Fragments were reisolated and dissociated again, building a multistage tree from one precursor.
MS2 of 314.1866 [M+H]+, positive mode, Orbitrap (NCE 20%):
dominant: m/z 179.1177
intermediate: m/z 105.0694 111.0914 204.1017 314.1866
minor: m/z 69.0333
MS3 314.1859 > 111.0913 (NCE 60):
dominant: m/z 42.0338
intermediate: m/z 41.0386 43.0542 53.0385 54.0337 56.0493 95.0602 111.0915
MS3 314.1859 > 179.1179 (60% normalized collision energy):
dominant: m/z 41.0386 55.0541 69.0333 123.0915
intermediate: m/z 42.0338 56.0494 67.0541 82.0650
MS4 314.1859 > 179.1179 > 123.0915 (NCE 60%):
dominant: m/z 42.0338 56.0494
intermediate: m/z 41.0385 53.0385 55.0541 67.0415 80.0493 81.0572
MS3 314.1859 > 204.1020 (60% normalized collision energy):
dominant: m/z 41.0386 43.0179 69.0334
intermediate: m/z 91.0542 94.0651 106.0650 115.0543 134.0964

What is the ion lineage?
C18H24N3O2+ -(C12H13NO2)-> C6H11N2+
C18H24N3O2+ -(C8H9NO)-> C10H15N2O+ -(C3H4O)-> C7H11N2+
C18H24N3O2+ -(C6H10N2)-> C12H14NO2+
Formula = C18H23N3O2
Smiles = CC(=O)c1ccc(NC(=O)C(C)Cn2nc(C)c(C)c2C)cc1
